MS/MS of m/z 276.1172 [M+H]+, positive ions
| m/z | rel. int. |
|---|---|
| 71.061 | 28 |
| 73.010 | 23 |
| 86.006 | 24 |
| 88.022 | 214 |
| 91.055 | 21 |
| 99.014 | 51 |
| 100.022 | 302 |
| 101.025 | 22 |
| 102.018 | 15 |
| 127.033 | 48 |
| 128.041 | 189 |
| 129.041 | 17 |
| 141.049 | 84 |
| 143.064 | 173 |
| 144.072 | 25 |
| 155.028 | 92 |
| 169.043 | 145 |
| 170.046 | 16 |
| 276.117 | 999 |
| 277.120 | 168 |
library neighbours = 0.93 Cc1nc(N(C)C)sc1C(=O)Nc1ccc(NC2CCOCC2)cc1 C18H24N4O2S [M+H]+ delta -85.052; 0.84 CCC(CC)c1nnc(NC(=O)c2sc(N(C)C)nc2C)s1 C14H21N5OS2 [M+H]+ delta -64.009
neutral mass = 275.1092
formula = C14H17N3OS
fragments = 169.043 C7H9N2OS+, 155.028 C6H7N2OS+, 143.064 C6H11N2S+, 128.041 C5H8N2S+, 100.022 C4H6NS+
groups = amide, benzene ring, thiazole
smiles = Cc1cccc(NC(=O)c2sc(N(C)C)nc2C)c1
instrument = Bruker timsTOF Pro 2
collision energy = 20/40/60 eV combined
ccs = 166.8
